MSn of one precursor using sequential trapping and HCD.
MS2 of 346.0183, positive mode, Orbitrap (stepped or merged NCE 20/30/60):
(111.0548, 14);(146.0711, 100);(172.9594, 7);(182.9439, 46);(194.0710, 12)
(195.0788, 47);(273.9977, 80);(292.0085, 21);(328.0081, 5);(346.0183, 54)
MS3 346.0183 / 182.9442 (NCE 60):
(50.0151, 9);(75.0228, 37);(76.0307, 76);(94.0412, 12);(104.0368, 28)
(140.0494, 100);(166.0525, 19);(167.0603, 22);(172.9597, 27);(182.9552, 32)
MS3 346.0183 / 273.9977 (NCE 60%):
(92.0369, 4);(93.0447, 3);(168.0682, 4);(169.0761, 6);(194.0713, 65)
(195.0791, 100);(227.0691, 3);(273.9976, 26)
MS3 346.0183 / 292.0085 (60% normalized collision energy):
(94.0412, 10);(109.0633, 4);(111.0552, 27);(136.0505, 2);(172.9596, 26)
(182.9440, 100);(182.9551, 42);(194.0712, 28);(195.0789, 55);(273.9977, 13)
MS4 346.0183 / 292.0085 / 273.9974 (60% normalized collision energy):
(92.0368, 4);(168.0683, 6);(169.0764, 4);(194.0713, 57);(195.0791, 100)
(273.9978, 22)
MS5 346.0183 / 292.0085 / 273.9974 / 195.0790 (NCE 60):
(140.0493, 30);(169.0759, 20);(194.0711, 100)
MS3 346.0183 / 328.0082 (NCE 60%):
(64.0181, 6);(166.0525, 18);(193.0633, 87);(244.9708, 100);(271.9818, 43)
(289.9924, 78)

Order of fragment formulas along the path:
C15H13BrN3O2+, minus C8H9N3O gives C7H4BrO+
C15H13BrN3O2+, minus C3H4O2 gives C12H9BrN3+
C15H13BrN3O2+, minus C3H2O gives C12H11BrN3O+, minus H2O gives C12H9BrN3+, minus Br gives C12H9N3+
C15H13BrN3O2+, minus H2O gives C15H11BrN3O+
{"adduct": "[M+H]+", "formula": "C15H12BrN3O2", "smiles": "O=C1CCN(C(=O)c2ccc(Br)cc2)c2cnccc2N1"}
